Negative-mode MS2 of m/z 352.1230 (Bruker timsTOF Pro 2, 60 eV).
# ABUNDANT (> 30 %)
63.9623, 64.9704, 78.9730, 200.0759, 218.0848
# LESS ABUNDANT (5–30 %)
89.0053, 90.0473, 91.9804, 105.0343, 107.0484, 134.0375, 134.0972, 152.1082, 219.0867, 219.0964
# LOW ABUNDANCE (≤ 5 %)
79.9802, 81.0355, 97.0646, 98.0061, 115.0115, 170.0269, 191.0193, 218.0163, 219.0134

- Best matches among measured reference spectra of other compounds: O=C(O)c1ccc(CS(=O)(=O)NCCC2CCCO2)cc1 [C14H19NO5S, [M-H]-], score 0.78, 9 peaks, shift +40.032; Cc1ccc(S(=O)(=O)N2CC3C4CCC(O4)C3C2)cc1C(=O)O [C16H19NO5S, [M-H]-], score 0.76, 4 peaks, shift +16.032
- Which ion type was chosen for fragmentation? [M-H]-
- Give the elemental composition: C17H23NO5S
- Fragment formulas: 218.0848 C9H16NO3S-, 200.0759 C9H14NO2S-, 78.9730 HNO2S-, 64.9704 HO2S-, 63.9623 O2S-
- Annotation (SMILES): O=C(O)c1cccc(CS(=O)(=O)NCC2CCC3(CCCC3)O2)c1
